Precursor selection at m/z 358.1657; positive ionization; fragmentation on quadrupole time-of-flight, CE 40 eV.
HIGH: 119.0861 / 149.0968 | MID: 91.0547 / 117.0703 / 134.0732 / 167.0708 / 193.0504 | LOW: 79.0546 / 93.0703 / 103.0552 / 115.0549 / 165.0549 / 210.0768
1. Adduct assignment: [M+H]+
2. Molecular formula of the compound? C20H23NO5
3. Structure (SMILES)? COc1ccc(C)cc1C(C)NC(=O)c1cc(OC)c2c(c1)OCCO2
